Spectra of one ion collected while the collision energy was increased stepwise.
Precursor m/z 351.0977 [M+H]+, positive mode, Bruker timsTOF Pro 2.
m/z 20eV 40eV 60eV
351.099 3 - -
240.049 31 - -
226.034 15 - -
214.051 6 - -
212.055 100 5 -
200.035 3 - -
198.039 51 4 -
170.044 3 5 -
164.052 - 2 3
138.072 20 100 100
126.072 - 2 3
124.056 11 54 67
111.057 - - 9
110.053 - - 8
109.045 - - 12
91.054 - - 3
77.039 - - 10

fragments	240.049 C11H11FNO2S+, 226.034 C10H9FNO2S+, 138.072 C8H9FN+, 124.056 C7H7FN+, 109.045 C7H6F+
formula	C17H16F2N2O2S
smiles	c1cc(C)c(F)cc1NC(=O)CSCC(=O)Nc1ccccc1F
name	N-(3-fluoro-4-methylphenyl)-2-({[(2-fluorophenyl)carbamoyl]methyl}sulfanyl)acetamide
